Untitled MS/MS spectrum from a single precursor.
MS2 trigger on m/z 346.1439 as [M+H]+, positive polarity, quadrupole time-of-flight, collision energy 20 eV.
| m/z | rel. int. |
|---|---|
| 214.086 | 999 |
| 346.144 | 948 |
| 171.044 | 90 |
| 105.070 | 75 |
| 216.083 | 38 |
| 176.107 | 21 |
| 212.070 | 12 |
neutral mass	345.1356
precursor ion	C17H21ClN5O+
fragments	214.086 C8H13ClN5+, 171.044 C6H8ClN4+, 105.070 C8H9+
formula	C17H20ClN5O
rdbe	10
groups	amide, benzene ring, piperazine, pyrimidine, aryl chloride
smiles	Cc1ccccc1CC(=O)N1CCN(c2ncnc(N)c2Cl)CC1
